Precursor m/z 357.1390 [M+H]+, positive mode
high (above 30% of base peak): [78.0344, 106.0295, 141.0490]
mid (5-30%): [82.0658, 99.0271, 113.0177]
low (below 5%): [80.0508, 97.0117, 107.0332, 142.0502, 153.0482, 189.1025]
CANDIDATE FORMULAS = C26H16N2 (+1.1 ppm), C15H18F6N2O (-1.7 ppm), C18H20N4O2S (+2.9 ppm), C12H23Cl2FN6O (+6.4 ppm), C11H21FN4O8 (-7.4 ppm); 84 CHNOPSFCl formulas within 10 ppm
FORMULA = C18H20N4O2S
FRAGMENTS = 141.0490 C6H9N2S+, 113.0177 C4H5N2S+, 106.0295 C6H4NO+, 82.0658 C5H8N+, 78.0344 C5H4N+
RDBE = 11
SMILES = c1cnccc1C(=O)N1CCCC(C(=O)Nc2nc(C3CC3)cs2)C1
INSTRUMENT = Bruker timsTOF Pro 2
COLLISION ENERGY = 60 eV
CCS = 184.7
